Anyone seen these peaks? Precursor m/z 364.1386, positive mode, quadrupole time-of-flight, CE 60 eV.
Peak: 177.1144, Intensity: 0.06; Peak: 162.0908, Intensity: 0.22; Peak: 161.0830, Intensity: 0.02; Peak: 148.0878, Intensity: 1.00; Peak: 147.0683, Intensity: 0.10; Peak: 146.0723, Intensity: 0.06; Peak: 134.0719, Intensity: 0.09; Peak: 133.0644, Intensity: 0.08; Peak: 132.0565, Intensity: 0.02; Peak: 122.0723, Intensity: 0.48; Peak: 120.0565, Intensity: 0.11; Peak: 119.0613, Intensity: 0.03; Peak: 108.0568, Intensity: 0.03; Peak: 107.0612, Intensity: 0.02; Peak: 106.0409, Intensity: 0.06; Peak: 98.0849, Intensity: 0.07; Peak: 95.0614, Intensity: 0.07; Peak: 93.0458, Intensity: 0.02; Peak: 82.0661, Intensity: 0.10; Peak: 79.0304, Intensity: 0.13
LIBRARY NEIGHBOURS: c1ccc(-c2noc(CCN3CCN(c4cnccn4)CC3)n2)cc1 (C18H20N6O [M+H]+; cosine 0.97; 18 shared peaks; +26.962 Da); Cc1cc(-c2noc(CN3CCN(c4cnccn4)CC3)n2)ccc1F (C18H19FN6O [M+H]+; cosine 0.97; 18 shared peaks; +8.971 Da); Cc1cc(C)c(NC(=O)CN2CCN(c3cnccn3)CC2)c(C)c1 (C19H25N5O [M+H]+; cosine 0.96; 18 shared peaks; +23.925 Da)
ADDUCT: [M+H]+
NEUTRAL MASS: 363.1307
CANDIDATE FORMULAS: C17H16F3N5O (+1.7 ppm), C15H21F3N3O2P (-2.8 ppm), C12H27Cl2N3O5 (-4.0 ppm), C13H23Cl2N7O (-7.7 ppm); 85 CHNOPSFCl formulas within 10 ppm
FORMULA: C17H16F3N5O
FRAGMENTS: 98.0849 C5H10N2+, 82.0661 C5H8N+
SMILES: c1(C(F)(F)F)ccc2oc(CN3CCN(c4cnccn4)CC3)nc2c1
